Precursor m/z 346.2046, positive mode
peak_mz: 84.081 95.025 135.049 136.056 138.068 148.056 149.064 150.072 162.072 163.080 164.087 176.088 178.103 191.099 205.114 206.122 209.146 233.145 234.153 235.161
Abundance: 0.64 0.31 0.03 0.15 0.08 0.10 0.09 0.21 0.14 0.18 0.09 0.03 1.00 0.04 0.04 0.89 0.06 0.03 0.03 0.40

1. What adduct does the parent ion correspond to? [M+H]+
2. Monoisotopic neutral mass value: 345.1965
3. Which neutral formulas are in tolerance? C17H31NO4S (-0.2 ppm), C10H26ClF2N9 (+1.6 ppm), C18H24FN5O (+2.4 ppm), C14H29F2NO6 (+3.0 ppm), C10H28FN7O3S (+4.3 ppm); 26 CHNOPSFCl formulas within 10 ppm
4. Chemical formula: C18H24FN5O
5. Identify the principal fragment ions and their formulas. 235.161 C14H20FN2+; 206.122 C12H15FN2+; 178.103 C11H13FN+; 163.080 C10H10FN+; 150.072 C9H9FN+; 136.056 C8H7FN+; 95.025 C4H3N2O+; 84.081 C5H10N+
6. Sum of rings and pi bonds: 9
7. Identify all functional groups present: amide, tertiary amine, aniline nitrogen, benzene ring, piperazine, pyrazole, aryl fluoride
8. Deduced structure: CCN1CCN(c2ccc(F)cc2C(C)NC(=O)c2cc[nH]n2)CC1
9. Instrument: Bruker timsTOF Pro 2
10. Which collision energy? 40 eV
11. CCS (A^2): 180.1
